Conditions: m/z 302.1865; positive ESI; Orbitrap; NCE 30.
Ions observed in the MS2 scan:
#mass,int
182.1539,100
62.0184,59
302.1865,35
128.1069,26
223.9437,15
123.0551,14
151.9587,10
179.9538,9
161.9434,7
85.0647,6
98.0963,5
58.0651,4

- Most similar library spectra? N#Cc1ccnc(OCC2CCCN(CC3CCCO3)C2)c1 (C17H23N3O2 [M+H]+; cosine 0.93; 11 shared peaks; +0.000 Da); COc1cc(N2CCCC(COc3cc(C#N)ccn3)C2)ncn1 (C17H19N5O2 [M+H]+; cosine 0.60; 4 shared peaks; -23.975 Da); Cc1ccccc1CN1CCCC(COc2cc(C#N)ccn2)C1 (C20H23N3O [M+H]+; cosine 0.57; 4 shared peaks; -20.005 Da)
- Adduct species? [M+H]+
- Formulas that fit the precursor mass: C17H23N3O2 (+0.7 ppm), C12H26F3N3S (-2.4 ppm), C14H27ClF3N (+2.7 ppm), C12H24ClN7 (+3.5 ppm), C15H28NO3P (-4.8 ppm); 10 CHNOPSFCl formulas within 5 ppm
- What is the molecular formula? C17H23N3O2
- Can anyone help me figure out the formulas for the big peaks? 98.0963 C6H12N+; 58.0651 C3H8N+
- Structure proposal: CCOCC(=O)N1CC(n2c(C(C)C)nc3ccccc32)C1
